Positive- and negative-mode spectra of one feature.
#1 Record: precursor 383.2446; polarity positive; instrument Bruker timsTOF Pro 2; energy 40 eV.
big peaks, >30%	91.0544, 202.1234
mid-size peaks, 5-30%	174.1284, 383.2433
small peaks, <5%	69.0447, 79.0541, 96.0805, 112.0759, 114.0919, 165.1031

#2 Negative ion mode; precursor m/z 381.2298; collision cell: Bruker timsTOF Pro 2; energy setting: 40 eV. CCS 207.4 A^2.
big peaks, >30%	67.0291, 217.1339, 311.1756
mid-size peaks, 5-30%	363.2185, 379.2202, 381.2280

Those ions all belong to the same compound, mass 382.2373 from 383.2446 as [M+H]+, 382.2371 from 381.2298 as [M-H]-.
Identify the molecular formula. C22H30N4O2
Assigned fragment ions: from the [M+H]+ precursor, 202.1234 C13H16NO+, 174.1284 C12H16N+, 91.0544 C7H7+, 79.0541 C6H7+
Structure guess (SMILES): O=C(NC1CC(Cn2cccn2)CC1O)C1CCN(Cc2ccccc2)CC1
Identify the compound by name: rac-1-benzyl-N-[(1R,2R)-2-hydroxy-4-[(1H-pyrazol-1-yl)methyl]cyclopentyl]piperidine-4-carboxamide
